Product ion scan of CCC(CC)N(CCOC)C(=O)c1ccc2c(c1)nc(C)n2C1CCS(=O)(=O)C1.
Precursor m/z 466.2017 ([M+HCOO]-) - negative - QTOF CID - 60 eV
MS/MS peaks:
302.187 100 C17H24N3O2-
272.141 17 C15H18N3O2-
270.161 44 C16H20N3O-
256.143 17 C15H18N3O-
232.108 36 C12H14N3O2-
200.084 22 C11H10N3O-
186.068 17
156.056 2
144.067 5
131.062 9 C8H7N2-
130.054 32 C8H6N2-
CCS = 219.4
